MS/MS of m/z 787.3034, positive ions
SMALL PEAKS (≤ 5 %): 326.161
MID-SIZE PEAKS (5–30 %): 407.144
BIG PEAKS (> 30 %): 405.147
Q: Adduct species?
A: [2M+Na]+
Q: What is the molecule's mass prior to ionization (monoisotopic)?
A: 382.1562
Q: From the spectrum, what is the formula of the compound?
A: C18H26N2O5S
Q: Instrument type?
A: Bruker timsTOF Pro 2
Q: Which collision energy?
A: 40 eV
Q: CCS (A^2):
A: 271.4
